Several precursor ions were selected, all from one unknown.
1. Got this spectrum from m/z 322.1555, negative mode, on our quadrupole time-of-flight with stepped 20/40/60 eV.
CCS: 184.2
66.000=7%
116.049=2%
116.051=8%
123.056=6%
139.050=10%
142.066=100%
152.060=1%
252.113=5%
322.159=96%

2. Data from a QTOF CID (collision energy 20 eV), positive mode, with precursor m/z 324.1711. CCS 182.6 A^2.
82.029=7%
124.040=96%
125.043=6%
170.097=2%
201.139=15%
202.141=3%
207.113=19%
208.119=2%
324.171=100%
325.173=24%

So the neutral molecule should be 323.1628 from 322.1555 as [M-H]-, 323.1638 from 324.1711 as [M+H]+.
1. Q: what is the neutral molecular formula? C19H21N3O2
2. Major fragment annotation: from the [M-H]- precursor, 252.113 C15H14N3O-; 142.066 C10H8N-; 139.050 C6H7N2O2-; 123.056 C6H7N2O-; 116.051 C8H6N-
3. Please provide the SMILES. Cc1noc(C)c1C(=O)N1CCC(c2c[nH]c3ccccc23)CC1
4. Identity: 3-[1-(3,5-dimethyl-1,2-oxazole-4-carbonyl)piperidin-4-yl]-1H-indole
